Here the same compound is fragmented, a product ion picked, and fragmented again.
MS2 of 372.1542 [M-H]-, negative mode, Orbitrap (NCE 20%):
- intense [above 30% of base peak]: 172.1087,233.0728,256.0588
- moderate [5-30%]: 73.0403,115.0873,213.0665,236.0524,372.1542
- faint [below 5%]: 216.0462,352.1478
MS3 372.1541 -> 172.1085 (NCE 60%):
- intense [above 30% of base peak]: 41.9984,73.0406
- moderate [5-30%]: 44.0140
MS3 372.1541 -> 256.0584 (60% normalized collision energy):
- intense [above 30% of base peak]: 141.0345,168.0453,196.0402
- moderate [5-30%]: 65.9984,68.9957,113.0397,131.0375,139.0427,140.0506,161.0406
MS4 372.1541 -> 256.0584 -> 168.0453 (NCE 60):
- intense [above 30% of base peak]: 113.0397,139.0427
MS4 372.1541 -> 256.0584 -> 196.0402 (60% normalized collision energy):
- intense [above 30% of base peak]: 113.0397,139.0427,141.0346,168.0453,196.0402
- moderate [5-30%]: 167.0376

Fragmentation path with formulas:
C17H21F3N3O3- -(C10H7F3O)-> C7H14N3O2-
- Elemental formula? C17H22F3N3O3
- Candidate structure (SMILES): CC(C)(C)NC(=O)NC(=O)CNC1Cc2ccccc2OC1C(F)(F)F
